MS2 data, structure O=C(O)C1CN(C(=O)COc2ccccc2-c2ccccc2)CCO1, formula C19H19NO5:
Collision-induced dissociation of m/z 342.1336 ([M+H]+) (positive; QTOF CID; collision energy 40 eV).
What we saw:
# Big peaks, >30%
86.061 [C4H8NO+] 155.086 [C12H11+] 165.070 [C13H9+]
# Mid-size peaks, 5-30%
116.071 [C5H10NO2+] 127.061 [C6H9NO2+] 128.070 [C6H10NO2+] 144.066 [C6H10NO3+] 153.070 [C12H9+] 169.065 [C12H9O+] 170.073 [C12H10O+] 183.081 [C13H11O+]
# Small peaks, <5%
98.061 [C5H8NO+] 115.055 168.057 [C12H8O+] 181.066 [C13H9O+] 193.076
CCS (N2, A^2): 177.7
